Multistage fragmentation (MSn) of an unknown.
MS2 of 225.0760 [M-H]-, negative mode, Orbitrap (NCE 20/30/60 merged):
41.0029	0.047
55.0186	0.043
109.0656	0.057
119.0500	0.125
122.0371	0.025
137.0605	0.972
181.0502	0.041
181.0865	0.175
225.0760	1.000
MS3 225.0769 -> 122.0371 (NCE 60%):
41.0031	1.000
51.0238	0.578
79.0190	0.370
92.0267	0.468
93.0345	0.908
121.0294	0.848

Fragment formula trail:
C11H13O5- -(C4H7O3)-> C7H6O2-
{"formula": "C11H14O5", "smiles": "Cc1c(O)c2c(oc1=O)C(C)(O)C(C)OC2"}
